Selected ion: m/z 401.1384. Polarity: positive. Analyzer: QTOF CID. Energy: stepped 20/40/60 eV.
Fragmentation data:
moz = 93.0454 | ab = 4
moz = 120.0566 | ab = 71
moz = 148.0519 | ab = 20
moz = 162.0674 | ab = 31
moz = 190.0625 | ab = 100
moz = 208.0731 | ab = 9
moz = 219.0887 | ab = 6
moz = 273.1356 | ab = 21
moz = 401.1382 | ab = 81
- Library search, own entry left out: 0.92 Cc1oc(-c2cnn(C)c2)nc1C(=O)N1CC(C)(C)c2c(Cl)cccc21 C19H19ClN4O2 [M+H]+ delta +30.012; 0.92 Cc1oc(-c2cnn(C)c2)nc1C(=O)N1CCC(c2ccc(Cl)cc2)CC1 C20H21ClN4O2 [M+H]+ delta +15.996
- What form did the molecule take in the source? [M+H]+
- Which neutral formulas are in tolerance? C20H21ClN4O3 (+2.3 ppm), C12H25ClF4N4O2S (-2.9 ppm), C19H22F2O7 (-5.6 ppm), C20H26ClFO3S (+9.0 ppm); 162 CHNOPSFCl formulas within 10 ppm
- Anyone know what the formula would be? C20H21ClN4O3
- What's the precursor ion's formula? C20H22ClN4O3+
- Structure, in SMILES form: Cc1oc(-c2cnn(C)c2)nc1C(=O)N1CCC(Oc2ccc(Cl)cc2)CC1
